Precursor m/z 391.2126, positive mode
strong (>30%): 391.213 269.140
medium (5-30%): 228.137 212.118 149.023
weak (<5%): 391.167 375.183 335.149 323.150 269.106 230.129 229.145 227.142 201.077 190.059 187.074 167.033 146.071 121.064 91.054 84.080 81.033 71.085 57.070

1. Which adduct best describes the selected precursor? [M+H]+
2. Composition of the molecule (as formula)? C23H26N4O2
3. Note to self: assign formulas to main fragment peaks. 269.140 C15H17N4O+, 229.145 C13H17N4+, 212.118 C13H14N3+
4. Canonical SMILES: COc1ccc(CCC(=O)Nc2ccc3ncnc(N4CCCCC4)c3c2)cc1
5. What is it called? 3-(4-METHOXYPHENYL)-N-[4-(PIPERIDIN-1-YL)QUINAZOLIN-6-YL]PROPANAMIDE
6. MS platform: Orbitrap ID-X
7. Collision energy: NCE 20/60 merged
